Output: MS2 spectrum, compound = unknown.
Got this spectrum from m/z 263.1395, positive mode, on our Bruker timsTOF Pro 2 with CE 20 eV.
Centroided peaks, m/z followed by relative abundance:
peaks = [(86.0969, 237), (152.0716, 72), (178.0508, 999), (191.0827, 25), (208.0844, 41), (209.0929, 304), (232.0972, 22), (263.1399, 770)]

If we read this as [M+H]+, the neutral should be 263.1395 - 1.0073 = 262.1322 Da.
Even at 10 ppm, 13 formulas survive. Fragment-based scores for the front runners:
C7H18N8OS -0.8 ppm, 100%
C14H18N2O3 +1.8 ppm, 100%
C9H19ClN6O +5.1 ppm, 100%
C8H19N6O2P +5.8 ppm, 98%
Rather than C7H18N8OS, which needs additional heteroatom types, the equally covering C14H18N2O3 is selected (+1.8 ppm, RDBE 7).
Identify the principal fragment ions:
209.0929 C10H13N2O3+, loss of C4H6
208.0844 C10H12N2O3+, loss of C4H7
178.0508 C9H8NO3+, loss of C5H11N
152.0716 C8H10NO2+, loss of C6H9NO
86.0969 C5H12N+, loss of C9H7NO3
Fragmentation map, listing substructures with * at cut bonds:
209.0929 *N(C)C(=O)c1cc(NC(C)=O)ccc1O
208.0844 *N(C)C(=O)c1cc(NC(C)=O)ccc1O
178.0508 *C(=O)c1cc(NC(C)=O)ccc1O
152.0716 *c1cc(NC(C)=O)ccc1O
The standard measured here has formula C14H18N2O3 and structure CC(=O)Nc1ccc(O)c(C(=O)N(C)CC2CC2)c1.
